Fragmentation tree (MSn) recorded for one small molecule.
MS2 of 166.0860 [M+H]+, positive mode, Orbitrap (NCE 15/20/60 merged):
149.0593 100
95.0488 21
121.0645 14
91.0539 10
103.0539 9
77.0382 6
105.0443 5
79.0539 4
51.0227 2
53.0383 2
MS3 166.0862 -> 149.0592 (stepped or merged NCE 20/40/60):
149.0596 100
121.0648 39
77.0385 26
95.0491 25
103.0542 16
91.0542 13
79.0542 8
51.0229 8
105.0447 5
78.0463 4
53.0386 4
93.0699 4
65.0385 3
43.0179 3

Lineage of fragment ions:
C9H12NO2+ -(H3N)-> C9H9O2+
1. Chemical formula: C9H11NO2
2. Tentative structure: Cc1ccc(C(=O)O)cc1CN
